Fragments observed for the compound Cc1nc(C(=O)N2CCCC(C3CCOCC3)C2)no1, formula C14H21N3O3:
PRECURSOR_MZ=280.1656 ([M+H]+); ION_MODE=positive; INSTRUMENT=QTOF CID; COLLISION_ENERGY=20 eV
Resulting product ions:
             n             MZ  Intensity [%]
--------------------------------------------
             1       238.1556            100
             2       196.1340             51
             3       280.1663             23
             4       168.1391             15
             5       152.1074              9
             6       133.1016              7
             7       166.1233              7
             8       178.1233              6
Collision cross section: 164.5
